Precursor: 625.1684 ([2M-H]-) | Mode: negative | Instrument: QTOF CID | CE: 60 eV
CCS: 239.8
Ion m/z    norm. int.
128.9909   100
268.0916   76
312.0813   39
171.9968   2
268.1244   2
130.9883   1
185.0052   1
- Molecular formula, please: C15H17ClFNO3
- Ring/double-bond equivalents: 7
- Enter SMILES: O=C(O)CC1CCCN(C(=O)c2cc(F)cc(Cl)c2)CC1
